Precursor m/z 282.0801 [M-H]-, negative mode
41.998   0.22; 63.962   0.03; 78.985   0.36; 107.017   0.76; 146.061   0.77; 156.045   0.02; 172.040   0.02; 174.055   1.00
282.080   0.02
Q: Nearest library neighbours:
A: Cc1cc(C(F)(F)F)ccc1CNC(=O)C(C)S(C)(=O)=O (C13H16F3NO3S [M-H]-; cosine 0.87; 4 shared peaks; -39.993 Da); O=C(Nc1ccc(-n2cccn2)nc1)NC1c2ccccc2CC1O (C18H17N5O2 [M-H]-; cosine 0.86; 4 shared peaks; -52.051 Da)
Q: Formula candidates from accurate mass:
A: C6H12ClF2N9 (+0.5 ppm), C13H17NO4S (-1.6 ppm), C14H18FNS2 (+3.2 ppm), C12H15FN3O2P (-4.3 ppm); 12 CHNOPSFCl formulas within 5 ppm
Q: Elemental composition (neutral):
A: C13H17NO4S
Q: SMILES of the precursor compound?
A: CC(C(=O)NC1c2ccccc2CC1O)S(C)(=O)=O
Q: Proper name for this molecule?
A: N-[(1S,2R)-2-hydroxy-2,3-dihydro-1H-inden-1-yl]-2-methanesulfonylpropanamide
Q: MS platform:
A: Orbitrap ID-X
Q: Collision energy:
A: 30% (normalized)
